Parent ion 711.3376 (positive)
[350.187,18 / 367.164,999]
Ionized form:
[2M+Na]+
Which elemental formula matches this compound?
C19H24N2O4
Instrument:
Bruker timsTOF Pro 2
Which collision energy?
20 eV
Collision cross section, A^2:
265.9
